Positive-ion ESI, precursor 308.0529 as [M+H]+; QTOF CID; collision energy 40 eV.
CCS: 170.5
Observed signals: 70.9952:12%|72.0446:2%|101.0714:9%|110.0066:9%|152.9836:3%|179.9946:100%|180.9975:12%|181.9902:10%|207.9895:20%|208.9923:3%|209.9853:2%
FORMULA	C13H13N3O2S2
GROUPS	amide, lactam, piperazine, thiophene, thiazole
SMILES	c1cc(-c2nc(CC(=O)N3CCNC(=O)C3)cs2)cs1
